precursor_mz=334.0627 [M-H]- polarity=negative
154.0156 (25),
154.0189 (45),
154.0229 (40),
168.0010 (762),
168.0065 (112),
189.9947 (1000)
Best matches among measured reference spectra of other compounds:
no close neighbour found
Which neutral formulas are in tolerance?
C13H11ClFN7O (+0.6 ppm), C10H17ClF3N3O2S (+5.3 ppm), C10H23ClNO5PS (-7.0 ppm); 88 CHNOPSFCl formulas within 10 ppm
What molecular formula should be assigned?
C13H11ClFN7O
Proposed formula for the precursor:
C13H10ClFN7O-
Give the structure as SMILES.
Cn1ncnc1CNC(=O)c1cn(-c2cccc(Cl)c2F)nn1
MS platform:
Bruker timsTOF Pro 2
CE:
40 eV
CCS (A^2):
175.7
